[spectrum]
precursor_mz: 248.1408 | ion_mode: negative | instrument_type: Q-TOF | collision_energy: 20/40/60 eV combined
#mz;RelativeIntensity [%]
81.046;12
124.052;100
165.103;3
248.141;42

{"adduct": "[M-H]-", "neutral_mass": "249.1477", "formula": "C13H19N3O2", "precursor_ion": "C13H18N3O2-", "fragments": "124.052 C5H6N3O-; 81.046 C4H5N2-", "rdbe": "6", "smiles": "Cc1cc(NC(=O)C2CCCCCC2)nc(=O)[nH]1"}
